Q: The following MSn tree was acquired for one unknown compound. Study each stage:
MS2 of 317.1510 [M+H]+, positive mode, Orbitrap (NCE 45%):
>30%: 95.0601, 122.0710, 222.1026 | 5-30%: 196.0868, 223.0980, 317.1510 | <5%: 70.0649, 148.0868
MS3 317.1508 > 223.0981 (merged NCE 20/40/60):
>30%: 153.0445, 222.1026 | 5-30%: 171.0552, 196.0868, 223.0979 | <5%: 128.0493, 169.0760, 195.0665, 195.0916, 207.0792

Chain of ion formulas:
C18H17N6+ -(C5H6N2)-> C13H11N4+
formula	C18H16N6
smiles	N#Cc1cc2ccccc2nc1N1CCN(c2ccncn2)CC1
